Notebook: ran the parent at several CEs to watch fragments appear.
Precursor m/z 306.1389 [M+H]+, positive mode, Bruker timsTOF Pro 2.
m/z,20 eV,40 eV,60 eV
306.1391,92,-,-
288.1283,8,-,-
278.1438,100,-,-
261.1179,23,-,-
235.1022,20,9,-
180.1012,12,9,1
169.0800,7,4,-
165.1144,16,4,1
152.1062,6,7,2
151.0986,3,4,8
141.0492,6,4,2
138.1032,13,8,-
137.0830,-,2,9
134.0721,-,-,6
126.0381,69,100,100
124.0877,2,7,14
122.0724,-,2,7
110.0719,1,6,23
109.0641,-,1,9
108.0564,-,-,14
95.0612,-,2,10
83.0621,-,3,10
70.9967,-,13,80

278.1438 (C13H20N5S+) is most intense at low collision energy but is overtaken by 126.0381 (C6H8NS+) at high collision energy.
{"formula": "C14H19N5OS", "smiles": "CCc1nc(CN2CCN(c3cnn(C)c3)C(=O)C2)cs1"}
